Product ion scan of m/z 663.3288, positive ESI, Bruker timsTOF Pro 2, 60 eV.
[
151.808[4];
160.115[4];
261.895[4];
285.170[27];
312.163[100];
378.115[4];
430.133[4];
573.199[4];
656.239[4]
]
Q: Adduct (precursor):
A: [2M+H]+
Q: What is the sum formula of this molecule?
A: C16H23F2NO4
Q: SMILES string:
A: CC(F)(F)C1(C(=O)N2CCC(C3CCC(C(=O)O)O3)CC2)CC1
